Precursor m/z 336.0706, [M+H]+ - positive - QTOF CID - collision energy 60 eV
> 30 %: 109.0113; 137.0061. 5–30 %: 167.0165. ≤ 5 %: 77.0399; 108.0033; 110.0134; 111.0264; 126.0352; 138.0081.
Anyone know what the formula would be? C16H14FNO4S
Report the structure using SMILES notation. O=C(O)Cc1ccc(NC(=O)c2cc3c(s2)CCOC3)cc1F
